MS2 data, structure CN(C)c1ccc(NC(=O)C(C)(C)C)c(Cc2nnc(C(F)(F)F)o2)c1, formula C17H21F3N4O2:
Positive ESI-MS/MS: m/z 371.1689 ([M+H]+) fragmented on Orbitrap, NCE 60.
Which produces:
57.0696 = 100
136.0990 = 10
160.0864 = 12
174.1022 = 6
175.1099 = 4
